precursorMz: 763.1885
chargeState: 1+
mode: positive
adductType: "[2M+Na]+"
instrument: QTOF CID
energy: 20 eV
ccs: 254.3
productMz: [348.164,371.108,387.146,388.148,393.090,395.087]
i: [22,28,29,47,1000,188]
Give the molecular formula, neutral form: C16H17ClF2N4O2. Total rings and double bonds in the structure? 9.
